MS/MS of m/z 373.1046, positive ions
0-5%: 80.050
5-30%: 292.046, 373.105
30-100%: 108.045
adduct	[M+H]+
formula	C16H16ClF3N4O
smiles	Cn1cccc1C(=O)N1CCN(c2ncc(C(F)(F)F)cc2Cl)CC1
instrument	Bruker timsTOF Pro 2
collision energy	20 eV
ccs	179.4
